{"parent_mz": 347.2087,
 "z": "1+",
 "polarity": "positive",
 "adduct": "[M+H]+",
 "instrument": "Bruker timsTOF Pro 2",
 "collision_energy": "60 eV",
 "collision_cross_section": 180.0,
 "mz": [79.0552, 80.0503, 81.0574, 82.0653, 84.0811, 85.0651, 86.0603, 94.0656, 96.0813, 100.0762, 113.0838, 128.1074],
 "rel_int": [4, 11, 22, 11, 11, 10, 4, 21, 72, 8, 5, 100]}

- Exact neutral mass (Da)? 346.2005
- Which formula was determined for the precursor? C18H27N4O3+
- What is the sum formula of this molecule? C18H26N4O3
- Double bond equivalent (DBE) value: 8
- Does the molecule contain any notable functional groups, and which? amide; lactam; methoxy; tertiary amine; benzene ring; pyrrolidine
- Output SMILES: COC1CC(CN(C)CC(=O)N2CC(=O)Nc3ccccc32)N(C)C1
